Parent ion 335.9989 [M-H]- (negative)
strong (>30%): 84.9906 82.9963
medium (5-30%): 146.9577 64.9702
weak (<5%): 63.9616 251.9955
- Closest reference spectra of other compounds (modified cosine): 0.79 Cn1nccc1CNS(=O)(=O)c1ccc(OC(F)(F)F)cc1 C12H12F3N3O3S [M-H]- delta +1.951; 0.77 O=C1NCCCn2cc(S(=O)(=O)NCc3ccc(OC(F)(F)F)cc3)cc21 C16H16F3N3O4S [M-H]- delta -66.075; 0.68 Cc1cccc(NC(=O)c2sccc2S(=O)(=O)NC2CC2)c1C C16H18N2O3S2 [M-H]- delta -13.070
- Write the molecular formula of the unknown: C12H10F3NO3S2
- Name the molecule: N-{[2-(trifluoromethoxy)phenyl]methyl}thiophene-3-sulfonamide
- Elucidated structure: O=S(=O)(NCc1ccccc1OC(F)(F)F)c1ccsc1
- Instrument: Bruker timsTOF Pro 2
- Collision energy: 40 eV
- Collision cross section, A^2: 167.0
